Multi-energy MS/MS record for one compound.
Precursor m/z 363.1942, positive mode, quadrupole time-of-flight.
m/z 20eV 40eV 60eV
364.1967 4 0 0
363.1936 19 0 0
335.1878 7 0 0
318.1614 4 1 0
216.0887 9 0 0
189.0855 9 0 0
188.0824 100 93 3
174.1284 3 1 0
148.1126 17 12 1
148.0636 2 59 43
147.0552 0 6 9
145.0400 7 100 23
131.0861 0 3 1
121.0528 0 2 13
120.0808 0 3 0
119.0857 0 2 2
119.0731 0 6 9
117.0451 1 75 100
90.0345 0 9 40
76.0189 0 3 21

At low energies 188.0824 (C10H10N3O+) dominates the spectrum; 117.0451 (C7H5N2+) does so at high energies.
So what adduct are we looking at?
[M+H]+
What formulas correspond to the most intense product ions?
188.0824 C10H10N3O+; 148.1126 C10H14N+; 145.0400 C8H5N2O+; 117.0451 C7H5N2+; 90.0345 C6H4N+; 76.0189 C5H2N+
Which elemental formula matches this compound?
C20H22N6O
Chemical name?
2-(4-ethylphenyl)-1-[5-(1H-1,2,3-triazol-1-yl)pyridine-3-carbonyl]piperazine
Give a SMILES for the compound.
CCc1ccc(C2CNCCN2C(=O)c2cncc(-n3ccnn3)c2)cc1
